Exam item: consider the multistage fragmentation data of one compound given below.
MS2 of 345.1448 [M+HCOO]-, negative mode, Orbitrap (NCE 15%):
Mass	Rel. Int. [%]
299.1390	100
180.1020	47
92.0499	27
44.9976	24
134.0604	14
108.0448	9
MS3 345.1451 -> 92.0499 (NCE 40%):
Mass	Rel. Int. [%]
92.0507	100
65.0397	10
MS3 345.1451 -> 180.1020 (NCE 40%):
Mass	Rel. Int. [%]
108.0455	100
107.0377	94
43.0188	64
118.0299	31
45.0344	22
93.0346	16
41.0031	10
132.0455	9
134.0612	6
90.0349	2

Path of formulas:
C18H21N2O5- -(C12H15NO5)-> C6H6N-
C18H21N2O5- -(C8H7NO3)-> C10H14NO2-
Elemental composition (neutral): C17H20N2O3
Structure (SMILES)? c1cccc(NC(=O)Nc2ccccc2)c1OCCOCC
